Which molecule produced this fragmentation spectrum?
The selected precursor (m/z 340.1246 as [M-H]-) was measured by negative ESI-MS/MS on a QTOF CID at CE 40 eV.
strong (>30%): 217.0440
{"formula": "C17H19N5OS", "smiles": "Cc1c(-c2ccccc2)[nH]c(SCc2n[nH]c(C(C)C)n2)nc1=O"}
